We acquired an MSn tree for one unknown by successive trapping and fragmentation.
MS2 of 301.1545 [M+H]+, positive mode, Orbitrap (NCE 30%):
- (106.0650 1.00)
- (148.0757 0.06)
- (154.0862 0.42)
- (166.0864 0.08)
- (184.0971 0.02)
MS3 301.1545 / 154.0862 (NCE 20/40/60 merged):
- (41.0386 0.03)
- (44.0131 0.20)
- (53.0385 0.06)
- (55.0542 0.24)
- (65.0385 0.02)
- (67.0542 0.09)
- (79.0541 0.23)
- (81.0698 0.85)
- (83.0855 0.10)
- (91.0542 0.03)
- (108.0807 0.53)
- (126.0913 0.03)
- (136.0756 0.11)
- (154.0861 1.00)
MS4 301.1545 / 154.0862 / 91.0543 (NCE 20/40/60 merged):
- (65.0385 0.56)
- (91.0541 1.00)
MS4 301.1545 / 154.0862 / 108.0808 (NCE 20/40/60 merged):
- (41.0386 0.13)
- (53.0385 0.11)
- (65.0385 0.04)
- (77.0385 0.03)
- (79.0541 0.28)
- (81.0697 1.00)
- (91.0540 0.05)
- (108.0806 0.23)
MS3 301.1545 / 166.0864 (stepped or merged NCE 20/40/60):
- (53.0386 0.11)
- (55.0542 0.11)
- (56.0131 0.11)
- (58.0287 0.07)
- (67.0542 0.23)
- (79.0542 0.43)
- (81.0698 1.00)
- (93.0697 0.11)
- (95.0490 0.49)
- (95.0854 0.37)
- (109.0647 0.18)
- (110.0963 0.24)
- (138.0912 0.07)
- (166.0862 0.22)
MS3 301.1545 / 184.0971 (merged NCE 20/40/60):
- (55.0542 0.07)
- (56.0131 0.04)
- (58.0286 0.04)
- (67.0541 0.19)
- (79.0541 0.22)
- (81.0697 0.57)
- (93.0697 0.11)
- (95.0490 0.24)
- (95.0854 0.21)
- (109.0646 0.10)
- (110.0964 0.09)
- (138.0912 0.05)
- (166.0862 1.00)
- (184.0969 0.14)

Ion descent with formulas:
C17H21N2O3+, minus C9H9NO gives C8H12NO2+, minus CH5NO2 gives C7H7+
C17H21N2O3+, minus C9H9NO gives C8H12NO2+, minus CH2O2 gives C7H10N+
C17H21N2O3+, minus C8H9NO gives C9H12NO2+
FORMULA	C17H20N2O3
SMILES	CC(=O)N(CN1C(=O)C2CCCCC2C1=O)c1ccccc1
